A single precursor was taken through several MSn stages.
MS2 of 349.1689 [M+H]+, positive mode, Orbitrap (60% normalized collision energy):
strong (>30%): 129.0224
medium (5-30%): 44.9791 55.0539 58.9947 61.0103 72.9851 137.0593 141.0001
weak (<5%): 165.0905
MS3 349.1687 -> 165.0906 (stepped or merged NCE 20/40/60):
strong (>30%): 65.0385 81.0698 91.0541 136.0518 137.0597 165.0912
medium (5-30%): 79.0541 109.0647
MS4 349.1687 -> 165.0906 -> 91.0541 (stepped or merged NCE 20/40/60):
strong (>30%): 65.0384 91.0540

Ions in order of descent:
C17H25N4O2S+ -(C7H12N4S)-> C10H13O2+ -(C3H6O2)-> C7H7+
- Which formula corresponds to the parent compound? C17H24N4O2S
- Top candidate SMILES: CCOc1ccc(OCCSc2nnnn2C2CCCCC2)cc1
- So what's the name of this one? 1-Cyclohexyl-5-[2-(4-ethoxy-phenoxy)-ethylsulfanyl]-1H-tetrazole
